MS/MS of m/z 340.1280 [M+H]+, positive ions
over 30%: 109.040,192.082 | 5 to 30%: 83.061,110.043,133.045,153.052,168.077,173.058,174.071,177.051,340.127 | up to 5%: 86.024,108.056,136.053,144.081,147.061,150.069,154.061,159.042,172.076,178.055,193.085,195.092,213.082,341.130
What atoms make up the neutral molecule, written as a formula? C16H16F3N3O2
Label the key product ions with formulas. 192.082 C11H11FNO+; 177.051 C11H7F2+; 168.077 C7H10N3O2+; 153.052 C9H7F2+; 83.061 C4H7N2+
Molecule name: 1-(1-methyl-1H-pyrazole-5-carbonyl)-5-[2-(trifluoromethyl)phenyl]pyrrolidin-3-ol
Annotation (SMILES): Cn1nccc1C(=O)N1CC(O)CC1c1ccccc1C(F)(F)F
Instrument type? Bruker timsTOF Pro 2
CE: 40 eV
CCS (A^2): 169.0
